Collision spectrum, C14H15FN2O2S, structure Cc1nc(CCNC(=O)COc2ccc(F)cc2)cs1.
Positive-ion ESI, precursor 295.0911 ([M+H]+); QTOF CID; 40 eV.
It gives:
30-100% at m/z 85.011,125.032,126.037 [C6H8NS+].
5-30% at m/z 84.003,95.030 [C6H4F+],97.045 [C6H6F+],113.030,114.038 [C5H8NS+],124.022 [C6H6NS+].
0-5% at m/z 77.039 [C6H5+],141.048 [C6H9N2S+],155.064 [C7H11N2S+].
